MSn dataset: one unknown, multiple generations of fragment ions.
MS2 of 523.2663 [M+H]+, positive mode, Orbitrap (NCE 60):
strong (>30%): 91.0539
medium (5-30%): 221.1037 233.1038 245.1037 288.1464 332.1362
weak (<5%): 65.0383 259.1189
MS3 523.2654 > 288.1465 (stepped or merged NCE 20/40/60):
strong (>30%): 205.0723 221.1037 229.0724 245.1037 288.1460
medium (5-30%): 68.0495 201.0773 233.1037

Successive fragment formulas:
C27H35N6O5+ -(C13H17NO3)-> C14H18N5O2+
{"formula": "C27H34N6O5", "smiles": "COc1cc2nc(N3CCN(C(=O)OCc4ccccc4)C(C(=O)NC(C)(C)C)C3)nc(N)c2cc1OC"}
